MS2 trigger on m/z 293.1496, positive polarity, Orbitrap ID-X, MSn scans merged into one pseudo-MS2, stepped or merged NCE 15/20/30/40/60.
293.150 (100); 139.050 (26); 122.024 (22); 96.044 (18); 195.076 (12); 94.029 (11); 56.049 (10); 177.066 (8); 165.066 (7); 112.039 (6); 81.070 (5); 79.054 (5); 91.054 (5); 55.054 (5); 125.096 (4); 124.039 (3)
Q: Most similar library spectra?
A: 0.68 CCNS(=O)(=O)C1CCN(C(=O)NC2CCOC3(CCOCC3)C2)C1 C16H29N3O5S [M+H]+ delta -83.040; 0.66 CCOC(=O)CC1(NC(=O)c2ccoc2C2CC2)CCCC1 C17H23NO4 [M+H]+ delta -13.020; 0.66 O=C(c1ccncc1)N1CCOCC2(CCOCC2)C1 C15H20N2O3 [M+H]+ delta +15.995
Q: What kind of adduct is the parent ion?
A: [M+H]+
Q: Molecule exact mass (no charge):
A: 292.1423
Q: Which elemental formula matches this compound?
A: C15H20N2O4
Q: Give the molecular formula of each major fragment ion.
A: 195.076 C9H11N2O3+; 177.066 C9H9N2O2+; 165.066 C8H9N2O2+; 139.050 C6H7N2O2+; 122.024 C6H4NO2+; 96.044 C5H6NO+; 94.029 C5H4NO+; 56.049 C3H6N+
Q: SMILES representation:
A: O=C(NC1CCOC2(CCOCC2)C1)c1cncc(O)c1
